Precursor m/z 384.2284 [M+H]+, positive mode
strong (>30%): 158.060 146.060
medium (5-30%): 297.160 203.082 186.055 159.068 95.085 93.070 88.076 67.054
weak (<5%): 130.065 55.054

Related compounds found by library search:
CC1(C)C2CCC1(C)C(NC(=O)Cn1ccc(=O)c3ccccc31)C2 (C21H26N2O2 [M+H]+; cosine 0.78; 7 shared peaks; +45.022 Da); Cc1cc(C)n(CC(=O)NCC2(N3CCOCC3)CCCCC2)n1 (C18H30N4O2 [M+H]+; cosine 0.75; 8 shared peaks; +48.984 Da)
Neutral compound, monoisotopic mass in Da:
383.2209
Possible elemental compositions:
C22H29N3O3 (+0.6 ppm), C19H30FN3O4 (-2.4 ppm), C12H30FN9O2S (-4.2 ppm), C15H26FN9O2 (+4.6 ppm); 22 CHNOPSFCl formulas within 5 ppm
Based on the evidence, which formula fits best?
C22H29N3O3
Proposed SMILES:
O=C(Cn1ccc(=O)c2ccccc21)NCC1(N2CCOCC2)CCCCC1
MS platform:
Orbitrap ID-X
Energy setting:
60% (normalized)
